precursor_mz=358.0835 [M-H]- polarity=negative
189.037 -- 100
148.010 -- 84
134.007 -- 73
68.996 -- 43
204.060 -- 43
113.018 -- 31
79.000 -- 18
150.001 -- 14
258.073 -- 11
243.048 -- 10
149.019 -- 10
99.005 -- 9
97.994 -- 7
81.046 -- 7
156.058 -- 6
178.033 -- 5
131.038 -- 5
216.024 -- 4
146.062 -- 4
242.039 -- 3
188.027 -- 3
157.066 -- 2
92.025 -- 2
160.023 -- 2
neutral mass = 359.0915
formula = C15H16F3N3O2S
fragments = 204.060 C10H10N3S-; 134.007 C7H4NS-; 113.018 C4H5N2S-; 79.000 C2HF2O-; 68.996 CF3-
smiles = c1(Sc2nccn2C)ccccc1NC(=O)C(C)OCC(F)(F)F
name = N-{2-[(1-methyl-1H-imidazol-2-yl)sulfanyl]phenyl}-2-(2,2,2-trifluoroethoxy)propanamide
instrument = Bruker timsTOF Pro 2
collision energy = 60 eV
ccs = 177.3
